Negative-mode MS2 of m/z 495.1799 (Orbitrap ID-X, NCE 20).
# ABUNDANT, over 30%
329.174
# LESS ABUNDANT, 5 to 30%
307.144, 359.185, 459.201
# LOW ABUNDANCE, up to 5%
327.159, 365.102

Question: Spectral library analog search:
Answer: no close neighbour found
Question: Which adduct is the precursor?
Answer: [M+Cl]-
Question: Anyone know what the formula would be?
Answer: C25H32O8
Question: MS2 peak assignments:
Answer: 459.201 C25H31O8-, 365.102 C21H17O6-
Question: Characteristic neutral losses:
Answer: ClH (hydrogen chloride) to 459.201
Question: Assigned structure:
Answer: OC1(C(=O)COC(=O)CCC(=O)O)CCC2C3CCC4=CC(=O)C=CC4(C)C3C(O)CC21C
Question: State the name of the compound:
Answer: Prednisolone hemisuccinate
